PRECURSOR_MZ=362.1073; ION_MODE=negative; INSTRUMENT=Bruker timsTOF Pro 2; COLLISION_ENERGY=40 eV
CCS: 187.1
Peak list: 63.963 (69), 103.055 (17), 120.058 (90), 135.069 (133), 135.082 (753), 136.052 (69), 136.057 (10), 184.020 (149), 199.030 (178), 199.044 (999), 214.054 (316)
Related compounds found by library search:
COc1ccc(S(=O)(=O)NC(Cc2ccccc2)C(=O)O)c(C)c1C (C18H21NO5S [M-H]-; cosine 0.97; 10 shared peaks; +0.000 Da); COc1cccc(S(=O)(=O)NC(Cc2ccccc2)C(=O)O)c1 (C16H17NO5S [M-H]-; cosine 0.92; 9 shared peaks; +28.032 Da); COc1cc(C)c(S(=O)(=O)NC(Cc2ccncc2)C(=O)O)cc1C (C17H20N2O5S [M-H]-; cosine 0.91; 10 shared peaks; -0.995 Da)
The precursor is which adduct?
[M-H]-
Formula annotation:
C18H21NO5S
Q: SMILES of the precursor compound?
COc1cc(C)c(S(=O)(=O)NC(Cc2ccccc2)C(=O)O)cc1C
